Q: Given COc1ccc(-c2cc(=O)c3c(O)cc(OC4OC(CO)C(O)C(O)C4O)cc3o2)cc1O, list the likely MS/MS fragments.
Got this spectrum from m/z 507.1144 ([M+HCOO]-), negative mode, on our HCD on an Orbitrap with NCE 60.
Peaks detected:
- tall (>30%): 284.0319 [C15H8O6-], 299.0555 [C16H11O6-]
- short (<5%): 283.0245 [C15H7O6-]
